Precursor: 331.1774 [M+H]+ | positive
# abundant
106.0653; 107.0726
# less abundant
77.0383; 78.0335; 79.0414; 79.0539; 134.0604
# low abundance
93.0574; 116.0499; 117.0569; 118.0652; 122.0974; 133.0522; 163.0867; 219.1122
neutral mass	330.1692
candidate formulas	C16H30Cl2F2 (+2.6 ppm), C17H22N4O3 (+2.8 ppm), C17H30O2S2 (+4.2 ppm), C15H19FN8 (-4.7 ppm), C12H23ClN8O (+5.4 ppm); 37 CHNOPSFCl formulas within 10 ppm
formula	C17H22N4O3
precursor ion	C17H23N4O3+
smiles	CCc1cnccc1C(=O)N1CCOC(c2nnc(C(C)C)o2)C1
instrument	Bruker timsTOF Pro 2
collision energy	60 eV
ccs	182.1
